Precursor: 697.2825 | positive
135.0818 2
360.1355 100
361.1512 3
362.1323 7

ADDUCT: [2M+Na]+
FORMULA: C16H23N3O3S
PRECURSOR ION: C32H46N6NaO6S2+
FRAGMENTS: 360.1355 C16H23N3NaO3S+
RDBE: 7
SMILES: CCOc1ccccc1CN(C)S(=O)(=O)c1cnn(C(C)C)c1
NAME: N-[(2-ethoxyphenyl)methyl]-N-methyl-1-(propan-2-yl)-1H-pyrazole-4-sulfonamide
INSTRUMENT: Bruker timsTOF Pro 2
COLLISION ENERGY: 60 eV
CCS: 258.5
